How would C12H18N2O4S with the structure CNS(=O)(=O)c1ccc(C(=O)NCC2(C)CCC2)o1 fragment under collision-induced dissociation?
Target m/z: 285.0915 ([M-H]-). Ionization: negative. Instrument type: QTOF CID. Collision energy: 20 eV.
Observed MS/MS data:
[81.0218, 0.152] [C4H3NO-]
[96.0454, 0.300] [C5H6NO-]
[112.0412, 0.059] [C5H6NO2-]
[132.0119, 0.062] [C4H6NO2S-]
[144.9842, 0.139] [C4H3NO3S-]
[160.0076, 0.588] [C5H6NO3S-]
[190.0858, 0.043]
[192.1042, 0.072] [C11H14NO2-]
[206.1063, 0.376]
[221.1310, 0.034]
[267.0821, 0.021] [C12H15N2O3S-]
[285.0910, 1.000] [C12H17N2O4S-]
Collision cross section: 173.5
